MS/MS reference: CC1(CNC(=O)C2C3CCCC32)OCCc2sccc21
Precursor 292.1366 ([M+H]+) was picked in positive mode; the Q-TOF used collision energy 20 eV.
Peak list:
| Peak m/z | Abundance |
| --- | --- |
| 81.070 | 7 |
| 109.066 | 88 |
| 111.027 | 21 |
| 126.092 | 13 |
| 149.043 | 30 |
| 166.069 | 62 |
| 167.053 | 11 |
| 184.080 | 46 |
| 274.126 | 7 |
| 292.137 | 100 |
CCS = 166.2
